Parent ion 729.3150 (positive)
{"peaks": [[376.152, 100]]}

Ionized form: [2M+Na]+
Molecular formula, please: C21H23NO4
Which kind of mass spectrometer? Bruker timsTOF Pro 2
CE: stepped 20/40/60 eV
Collision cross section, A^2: 262.1
